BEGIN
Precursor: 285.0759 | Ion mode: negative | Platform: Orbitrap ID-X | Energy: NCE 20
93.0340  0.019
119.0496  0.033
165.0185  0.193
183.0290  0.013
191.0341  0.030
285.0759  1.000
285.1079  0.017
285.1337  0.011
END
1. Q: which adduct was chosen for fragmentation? [M-H]-
2. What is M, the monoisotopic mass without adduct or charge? 286.0841
3. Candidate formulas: C8H18N2O7S (-1.0 ppm), C11H23ClO2S2 (+1.3 ppm), C16H14O5 (-3.3 ppm), C7H16FN4O5P (-3.7 ppm), C7H16F2N6S2 (-5.0 ppm); 21 CHNOPSFCl formulas within 5 ppm
4. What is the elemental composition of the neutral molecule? C16H14O5
5. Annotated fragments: 191.0341 C10H7O4-; 165.0185 C8H5O4-; 119.0496 C8H7O-
6. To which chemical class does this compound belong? Phenylpropanoids and polyketides / Flavonoids
7. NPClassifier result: Shikimates and Phenylpropanoids; Flavonoids; Flavanones
8. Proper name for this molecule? Poriol
9. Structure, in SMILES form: c1(C)c(O)cc2c(c1O)C(=O)CC(c1ccc(O)cc1)O2
